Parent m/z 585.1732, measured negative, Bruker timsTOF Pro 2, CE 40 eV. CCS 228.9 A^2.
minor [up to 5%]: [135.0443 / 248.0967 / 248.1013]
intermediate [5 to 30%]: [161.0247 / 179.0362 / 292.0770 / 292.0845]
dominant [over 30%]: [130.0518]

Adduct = [2M-H]-
Formula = C14H15NO6
Smiles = O=C(O)C1COCCN1C(=O)Cc1ccc2c(c1)OCO2
Name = 4-[2-(1,3-dioxaindan-5-yl)acetyl]morpholine-3-carboxylic acid
